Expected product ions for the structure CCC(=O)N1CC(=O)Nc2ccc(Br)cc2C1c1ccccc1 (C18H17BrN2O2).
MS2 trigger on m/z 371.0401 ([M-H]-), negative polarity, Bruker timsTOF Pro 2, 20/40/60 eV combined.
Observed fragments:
#Mass, Height, Annotation
371.039, 100, C18H16BrN2O2-
78.919, 82, Br-
329.031, 21, C16H14BrN2O-
285.986, 16, C14H9BrNO-
169.961, 11, C6H5BrN-
297.987, 10, C15H9BrNO-
225.986, 9, C9H9BrNO-
CCS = 179.7
